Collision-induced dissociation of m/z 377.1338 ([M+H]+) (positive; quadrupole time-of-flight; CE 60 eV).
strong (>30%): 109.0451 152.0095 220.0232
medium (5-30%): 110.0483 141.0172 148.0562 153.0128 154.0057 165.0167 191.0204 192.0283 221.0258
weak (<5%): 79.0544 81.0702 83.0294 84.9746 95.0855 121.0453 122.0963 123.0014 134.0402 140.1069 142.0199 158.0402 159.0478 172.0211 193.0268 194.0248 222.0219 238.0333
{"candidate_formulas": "C19H21FN2O3S (+2.2 ppm), C14H22ClFN6OS (+4.5 ppm), C11H18ClFN10O2 (-5.7 ppm), C19H18F2N2O4 (+8.1 ppm); 130 CHNOPSFCl formulas within 10 ppm", "formula": "C19H21FN2O3S", "smiles": "O=C(O)CCC1CCCCN1C(=O)c1csc(Cc2ccccc2F)n1"}
